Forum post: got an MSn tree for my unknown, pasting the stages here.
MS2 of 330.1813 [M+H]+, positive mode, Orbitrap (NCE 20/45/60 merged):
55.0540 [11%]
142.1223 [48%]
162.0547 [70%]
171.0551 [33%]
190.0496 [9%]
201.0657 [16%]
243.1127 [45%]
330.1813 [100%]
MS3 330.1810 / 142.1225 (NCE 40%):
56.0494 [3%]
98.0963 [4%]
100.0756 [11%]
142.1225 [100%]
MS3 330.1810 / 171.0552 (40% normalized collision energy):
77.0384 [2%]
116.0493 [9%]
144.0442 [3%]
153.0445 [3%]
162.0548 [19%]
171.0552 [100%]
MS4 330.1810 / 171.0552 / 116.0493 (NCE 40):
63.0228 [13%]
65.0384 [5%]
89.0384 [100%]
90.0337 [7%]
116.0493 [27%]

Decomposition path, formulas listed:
C18H24N3O3+, minus C10H8N2O2 gives C8H16NO+
C18H24N3O3+, minus C8H17NO2 gives C10H7N2O+, minus C2HNO gives C8H6N+
Formula	C18H23N3O3
Smiles	c12ccccc1[nH]c(C(=O)NCCCCN1CCOCC1)cc2=O
